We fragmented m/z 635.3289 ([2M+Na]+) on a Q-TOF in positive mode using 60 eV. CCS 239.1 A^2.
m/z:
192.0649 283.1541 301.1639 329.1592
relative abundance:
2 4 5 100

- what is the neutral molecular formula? C15H22N4O3
- What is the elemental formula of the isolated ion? C30H44N8NaO6+
- Top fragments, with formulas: 329.1592 C15H22N4NaO3+, 301.1639 C14H22N4NaO2+
- Count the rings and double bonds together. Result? 7
- Canonical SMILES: Cc1cnc(CCNC(=O)CN2CCCCC(O)C2=O)cn1
- Name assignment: 2-(3-hydroxy-2-oxoazepan-1-yl)-N-[2-(5-methylpyrazin-2-yl)ethyl]acetamide
